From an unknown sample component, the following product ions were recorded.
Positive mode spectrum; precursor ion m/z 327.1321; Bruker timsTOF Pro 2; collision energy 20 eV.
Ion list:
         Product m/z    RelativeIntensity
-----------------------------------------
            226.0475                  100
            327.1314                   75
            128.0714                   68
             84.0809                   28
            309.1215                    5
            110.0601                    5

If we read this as [M+H]+, the neutral should be 327.1321 - 1.0073 = 326.1248 Da.
Accurate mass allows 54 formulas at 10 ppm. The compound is C16H17F3N2O2 (+1.9 ppm, 8 rings plus double bonds).
Here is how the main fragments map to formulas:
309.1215 C16H16F3N2O+, loss of water (H2O)
226.0475 C11H7F3NO+, loss of C5H11NO
128.0714 C6H10NO2+, loss of C10H8F3N
110.0601 C6H8NO+, loss of C10H10F3NO
84.0809 C5H10N+, loss of C11H8F3NO2; tetrahydropyridinium (piperidine type)
Explained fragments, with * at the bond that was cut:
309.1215 *C1CCCN(C(=O)c2cc3cc(C(F)(F)F)ccc3n2C)C1
226.0475 *C(=O)c1cc2cc(C(F)(F)F)ccc2n1C
128.0714 *C(=O)N1CCCC(O)C1
110.0601 *C(=O)N1CCCC(*)C1
The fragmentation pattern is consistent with Cn1c(C(=O)N2CCCC(O)C2)cc2cc(C(F)(F)F)ccc21, formula C16H17F3N2O2.
